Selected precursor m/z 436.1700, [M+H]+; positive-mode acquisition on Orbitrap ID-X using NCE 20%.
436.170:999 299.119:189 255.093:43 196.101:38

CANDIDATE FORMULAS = C21H26FN3O4S (-0.2 ppm), C24H23ClFN5 (+0.3 ppm), C11H24F3N9O4S (+0.7 ppm), C14H32ClFN5O3PS (-2.0 ppm), C18H27F2N3O5S (-2.8 ppm); 92 CHNOPSFCl formulas within 5 ppm
FORMULA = C21H26FN3O4S
NAME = N,N-diethyl-4-{[3-fluoro-5-(morpholin-4-yl)phenyl]sulfamoyl}benzamide
SMILES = CCN(CC)C(=O)c1ccc(S(=O)(=O)Nc2cc(F)cc(N3CCOCC3)c2)cc1
